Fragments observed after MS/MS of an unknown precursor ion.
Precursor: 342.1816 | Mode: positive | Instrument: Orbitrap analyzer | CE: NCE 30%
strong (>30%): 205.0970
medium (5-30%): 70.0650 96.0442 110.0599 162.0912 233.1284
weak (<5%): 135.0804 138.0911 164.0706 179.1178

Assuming [M+H]+, what neutral mass results? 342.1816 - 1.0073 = 341.1743 Da.
21 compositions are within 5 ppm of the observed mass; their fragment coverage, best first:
C19H23N3O3 +1.1 ppm, 100%
C16H24FN3O4 -2.2 ppm, 100%
C13H24N7O2P +4.1 ppm, 100%
Equal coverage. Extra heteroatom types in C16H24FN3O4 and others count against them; C19H23N3O3 stands (+1.1 ppm, RDBE 10).
Working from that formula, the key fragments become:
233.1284 C13H17N2O2+, loss of C6H7NO
205.0970 C11H13N2O2+, loss of C8H11NO
162.0912 C10H12NO+, loss of C9H12N2O2
110.0599 C6H8NO+, loss of C13H16N2O2
96.0442 C5H6NO+, loss of C14H18N2O2
70.0650 C4H8N+, loss of C15H16N2O3; pyrrolinium (proline/pyrrolidine immonium)
Bond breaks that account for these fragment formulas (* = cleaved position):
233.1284 *C1CCN(C(=O)Nc2ccccc2OCC)C1
205.0970 *C(=O)N1CCC(Oc2ccc(C)cn2)C1
162.0912 *CCC(C*)Oc1ccc(C)cn1
110.0599 *Oc1ccc(C)cn1
In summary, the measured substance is CCOc1ccccc1NC(=O)N1CCC(Oc2ccc(C)cn2)C1, of composition C19H23N3O3.
No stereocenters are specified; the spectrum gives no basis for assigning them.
